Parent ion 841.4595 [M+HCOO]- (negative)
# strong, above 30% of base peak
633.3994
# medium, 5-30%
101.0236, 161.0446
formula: C42H68O14
class: Lipids and lipid-like molecules > Prenol lipids
np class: Terpenoids; Triterpenoids
smiles: C1(C)(C)C(OC2OC(CO)C(O)C(O)C2O)CCC2(C)C1CCC1(C)C2CC=C2C3CC(C)(C)CCC3(C(=O)OC3OC(CO)C(O)C(O)C3O)C(O)CC21C
name: Eclalbasaponin I
reported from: Eclipta prostrata, Eclipta alba
instrument: Orbitrap ID-X
collision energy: 30% (normalized)
